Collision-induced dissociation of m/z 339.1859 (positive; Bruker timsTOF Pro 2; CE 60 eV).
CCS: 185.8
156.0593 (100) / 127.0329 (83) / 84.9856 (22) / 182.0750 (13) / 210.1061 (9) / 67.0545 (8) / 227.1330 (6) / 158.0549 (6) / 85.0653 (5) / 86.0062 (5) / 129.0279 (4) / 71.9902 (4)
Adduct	[M+H]+
Formula	C16H26N4O2S
Fragments	156.0593 C6H10N3S+, 127.0329 C5H7N2S+, 84.9856 C2HN2S+
Smiles	CC(C)c1nnc(N2CCC(NC(=O)C3CCOCC3)CC2)s1
